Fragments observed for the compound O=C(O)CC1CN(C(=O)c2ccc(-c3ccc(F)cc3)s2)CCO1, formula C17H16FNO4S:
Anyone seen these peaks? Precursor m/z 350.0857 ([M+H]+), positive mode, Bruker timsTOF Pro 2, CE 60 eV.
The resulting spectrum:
m/z=133.046 int=100, m/z=177.018 int=5, m/z=205.013 int=26
